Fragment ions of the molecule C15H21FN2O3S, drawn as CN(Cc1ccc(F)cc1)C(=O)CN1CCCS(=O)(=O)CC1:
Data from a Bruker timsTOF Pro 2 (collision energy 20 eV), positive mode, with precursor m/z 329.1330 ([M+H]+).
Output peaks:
abundant: 162.0590 [C6H12NO2S+] / 329.1335 [C15H22FN2O3S+] | less abundant: 109.0454 [C7H6F+] / 219.0800 [C8H15N2O3S+] / 164.0562
